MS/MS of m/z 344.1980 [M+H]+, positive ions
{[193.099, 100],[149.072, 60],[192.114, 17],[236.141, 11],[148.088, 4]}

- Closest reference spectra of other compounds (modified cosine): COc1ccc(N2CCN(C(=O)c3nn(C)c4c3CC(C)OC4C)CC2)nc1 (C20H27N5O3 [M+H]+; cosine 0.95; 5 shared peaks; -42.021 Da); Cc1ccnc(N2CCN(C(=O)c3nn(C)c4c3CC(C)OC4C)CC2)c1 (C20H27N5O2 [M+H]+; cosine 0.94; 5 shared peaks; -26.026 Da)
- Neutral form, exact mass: 343.1896
- Candidate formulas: C19H25N3O3 (+3.3 ppm), C17H27F2N3S (+3.9 ppm), C11H29N5O5S (+5.2 ppm); 39 CHNOPSFCl formulas within 10 ppm
- Predicted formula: C19H25N3O3
- Unsaturation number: 9
- Functional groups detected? amide, benzene ring, pyrazole
- Resolved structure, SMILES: Cc1ccccc1OCCNC(=O)c1nn(C)c2c1CC(C)OC2C
- Instrument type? Bruker timsTOF Pro 2
- Which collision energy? 40 eV
- CCS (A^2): 188.2
